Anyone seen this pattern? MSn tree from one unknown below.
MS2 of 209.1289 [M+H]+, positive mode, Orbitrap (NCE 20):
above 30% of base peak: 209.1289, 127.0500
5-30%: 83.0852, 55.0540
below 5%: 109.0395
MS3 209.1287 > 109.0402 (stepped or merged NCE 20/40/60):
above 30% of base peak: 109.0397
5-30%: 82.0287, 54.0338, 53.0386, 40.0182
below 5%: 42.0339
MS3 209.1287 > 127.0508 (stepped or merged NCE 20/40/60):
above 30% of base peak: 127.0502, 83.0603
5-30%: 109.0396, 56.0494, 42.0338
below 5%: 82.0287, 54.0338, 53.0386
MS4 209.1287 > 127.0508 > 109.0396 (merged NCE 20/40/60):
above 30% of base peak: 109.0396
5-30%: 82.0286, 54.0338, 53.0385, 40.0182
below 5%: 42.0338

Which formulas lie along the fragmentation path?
C11H17N2O2+ -(C6H12O)-> C5H5N2O+
C11H17N2O2+ -(C6H10)-> C5H7N2O2+ -(H2O)-> C5H5N2O+
1. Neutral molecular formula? C11H16N2O2
2. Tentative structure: C1CCCC(n2ncc(C(=O)O)c2C)C1
